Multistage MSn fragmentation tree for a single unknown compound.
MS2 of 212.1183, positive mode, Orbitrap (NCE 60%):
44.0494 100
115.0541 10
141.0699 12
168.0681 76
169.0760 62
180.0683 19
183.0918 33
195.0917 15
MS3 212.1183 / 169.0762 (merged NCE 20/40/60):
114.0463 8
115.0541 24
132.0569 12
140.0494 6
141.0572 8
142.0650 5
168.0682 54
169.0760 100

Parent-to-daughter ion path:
C13H14N3+, minus C2H5N gives C11H9N2+
1. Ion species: [M+H]+
2. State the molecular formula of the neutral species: C13H13N3
3. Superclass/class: Benzazepines
4. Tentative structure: c1cnc2cc3c(cc2n1)C1CNCC3C1
5. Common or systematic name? Varenicline
